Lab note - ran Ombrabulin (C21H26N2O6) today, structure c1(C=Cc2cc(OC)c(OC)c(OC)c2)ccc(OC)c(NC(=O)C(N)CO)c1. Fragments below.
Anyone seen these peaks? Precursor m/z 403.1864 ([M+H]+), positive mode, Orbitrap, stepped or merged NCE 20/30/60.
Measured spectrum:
403.1872|0.05  316.1546|1.00  286.1075|0.12  285.1363|0.10  284.1291|0.04  270.1123|0.11  254.0808|0.03  162.0912|0.08  148.0754|0.28  136.0753|0.04  133.0517|0.06  60.0441|0.36
